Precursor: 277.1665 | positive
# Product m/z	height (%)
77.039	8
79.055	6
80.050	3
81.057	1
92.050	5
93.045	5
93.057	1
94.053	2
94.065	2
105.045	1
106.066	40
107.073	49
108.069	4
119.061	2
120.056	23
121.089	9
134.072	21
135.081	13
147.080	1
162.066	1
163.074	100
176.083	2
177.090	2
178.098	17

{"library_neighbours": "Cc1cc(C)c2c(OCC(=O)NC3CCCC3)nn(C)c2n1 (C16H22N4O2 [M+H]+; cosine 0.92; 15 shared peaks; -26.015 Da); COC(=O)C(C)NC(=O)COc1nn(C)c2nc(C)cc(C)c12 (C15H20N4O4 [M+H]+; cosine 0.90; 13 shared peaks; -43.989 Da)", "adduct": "[M+H]+", "candidate_formulas": "C14H20N4O2 (+2.2 ppm), C9H20F4N4O (+6.9 ppm), C13H24O6 (+7.0 ppm); 8 CHNOPSFCl formulas within 10 ppm", "formula": "C14H20N4O2", "fragments": "178.098 C9H12N3O+; 134.072 C7H8N3+; 80.050 C5H6N+", "groups": "amide, pyridine, pyrazole", "smiles": "Cc1cc(C)c2c(OCC(=O)NC(C)C)nn(C)c2n1", "instrument": "Bruker timsTOF Pro 2", "collision_energy": "60 eV", "ccs": "168.8"}
